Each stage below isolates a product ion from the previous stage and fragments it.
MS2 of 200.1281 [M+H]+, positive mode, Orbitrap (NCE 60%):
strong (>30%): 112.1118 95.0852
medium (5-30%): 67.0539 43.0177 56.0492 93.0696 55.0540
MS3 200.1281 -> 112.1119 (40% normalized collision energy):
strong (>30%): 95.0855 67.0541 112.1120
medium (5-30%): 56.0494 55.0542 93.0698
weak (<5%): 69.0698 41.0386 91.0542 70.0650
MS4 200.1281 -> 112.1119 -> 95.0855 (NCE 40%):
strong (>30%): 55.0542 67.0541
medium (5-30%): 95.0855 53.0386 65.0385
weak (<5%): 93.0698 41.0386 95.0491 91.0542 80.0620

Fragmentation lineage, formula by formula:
C10H18NO3+ -(C3H4O3)-> C7H14N+ -(H3N)-> C7H11+
Q: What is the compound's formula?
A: C10H17NO3
Q: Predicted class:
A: Organic acids and derivatives / Carboxylic acids and derivatives
Q: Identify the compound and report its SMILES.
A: CC(=O)NC1(C(=O)O)CCC(C)CC1
